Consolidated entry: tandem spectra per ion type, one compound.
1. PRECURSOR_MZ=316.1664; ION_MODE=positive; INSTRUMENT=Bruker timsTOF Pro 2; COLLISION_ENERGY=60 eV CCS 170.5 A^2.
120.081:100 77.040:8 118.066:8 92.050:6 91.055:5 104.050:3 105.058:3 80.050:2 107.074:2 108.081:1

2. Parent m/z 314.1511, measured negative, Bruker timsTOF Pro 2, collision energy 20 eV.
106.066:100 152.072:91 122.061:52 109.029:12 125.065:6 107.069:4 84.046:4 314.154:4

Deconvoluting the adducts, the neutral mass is 315.1591 from 316.1664 as [M+H]+; 315.1584 from 314.1511 as [M-H]-.
1. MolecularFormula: C17H21N3O3
2. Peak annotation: from the [M+H]+ precursor, 120.081 C8H10N+; 118.066 C8H8N+; 92.050 C6H6N+; 91.055 C7H7+; 77.040 C6H5+
3. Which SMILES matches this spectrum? Cc1cnccc1CCNC(=O)N1CCOC(c2ccco2)C1
